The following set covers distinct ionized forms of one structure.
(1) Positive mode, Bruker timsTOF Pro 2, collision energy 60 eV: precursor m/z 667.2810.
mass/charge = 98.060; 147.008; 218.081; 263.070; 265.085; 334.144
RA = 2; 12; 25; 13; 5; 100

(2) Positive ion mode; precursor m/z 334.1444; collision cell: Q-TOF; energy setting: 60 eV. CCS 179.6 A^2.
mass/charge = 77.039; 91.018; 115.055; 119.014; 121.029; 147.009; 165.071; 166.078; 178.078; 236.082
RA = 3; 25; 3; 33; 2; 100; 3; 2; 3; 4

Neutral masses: 333.1369 from 667.2810 as [2M+H]+; 333.1371 from 334.1444 as [M+H]+.
- Composition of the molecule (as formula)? C21H19NO3
- Major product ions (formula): from the [2M+H]+ precursor, 334.144 C21H20NO3+; 265.085 C17H13O3+; 263.070 C17H11O3+
- Which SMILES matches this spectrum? Cc1c(-c2ccccc2)oc2c(C(=O)N3CCCC3)cccc2c1=O
